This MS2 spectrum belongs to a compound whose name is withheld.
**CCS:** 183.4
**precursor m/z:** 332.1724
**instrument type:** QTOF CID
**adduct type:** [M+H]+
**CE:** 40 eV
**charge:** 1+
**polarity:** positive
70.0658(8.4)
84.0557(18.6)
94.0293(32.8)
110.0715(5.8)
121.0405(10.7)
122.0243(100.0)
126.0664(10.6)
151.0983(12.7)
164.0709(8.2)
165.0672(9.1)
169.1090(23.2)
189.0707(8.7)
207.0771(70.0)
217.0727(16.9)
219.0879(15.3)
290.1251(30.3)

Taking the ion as [M+H]+, the neutral mass is 332.1724 - 1.0073 = 331.1651 Da.
Mass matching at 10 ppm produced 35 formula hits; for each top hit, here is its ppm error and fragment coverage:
C16H21N5O3 +2.1 ppm, 98%
C11H22ClN9O +4.6 ppm, 98%
C10H22N9O2P +5.2 ppm, 92%
Tied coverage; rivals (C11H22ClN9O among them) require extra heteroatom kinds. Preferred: C16H21N5O3, +2.1 ppm, RDBE 9.
Breaking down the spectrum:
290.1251 C13H16N5O3+, loss of propene (C3H6)
207.0771 C10H11N2O3+, loss of C6H11N3
169.1090 C7H13N4O+, loss of C9H9NO2
151.0983 C7H11N4+, loss of C9H11NO3
126.0664 C5H8N3O+, loss of C11H14N2O2
122.0243 C6H4NO2+, loss of C10H18N4O
121.0405 C6H5N2O+, loss of C10H17N3O2
94.0293 C5H4NO+, loss of C11H18N4O2
84.0557 C3H6N3+, loss of C13H16N2O3
Substructures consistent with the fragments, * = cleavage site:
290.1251 *Oc1cc(C(=O)N2CCOC(c3nncn3C)C2)ccn1
207.0771 *Oc1cc(C(=O)N2CCOC(*)C2)ccn1
169.1090 *N1CCOC(c2nncn2C)C1
122.0243 *Oc1cc(C(*)=O)ccn1
These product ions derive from CC(C)Oc1cc(C(=O)N2CCOC(c3nncn3C)C2)ccn1, molecular formula C16H21N5O3.
